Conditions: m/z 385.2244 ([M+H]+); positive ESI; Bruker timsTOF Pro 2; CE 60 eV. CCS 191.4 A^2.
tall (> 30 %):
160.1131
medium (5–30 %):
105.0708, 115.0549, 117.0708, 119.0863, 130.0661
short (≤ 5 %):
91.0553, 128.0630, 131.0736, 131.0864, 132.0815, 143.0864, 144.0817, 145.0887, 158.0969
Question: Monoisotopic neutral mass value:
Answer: 384.2161
Question: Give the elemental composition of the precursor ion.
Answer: C21H29N4O3+
Question: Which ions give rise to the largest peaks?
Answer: 160.1131 C11H14N+, 119.0863 C9H11+, 117.0708 C9H9+
Question: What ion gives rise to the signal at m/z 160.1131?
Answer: C11H14N+
Question: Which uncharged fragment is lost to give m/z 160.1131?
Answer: C10H15N3O3
Question: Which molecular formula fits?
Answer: C21H28N4O3
Question: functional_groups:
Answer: amide, imide, tertiary amine, urea, benzene ring, piperidine
Question: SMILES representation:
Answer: CC(C(=O)N1CCC(C2(C)NC(=O)NC2=O)CC1)N1CCc2ccccc2C1
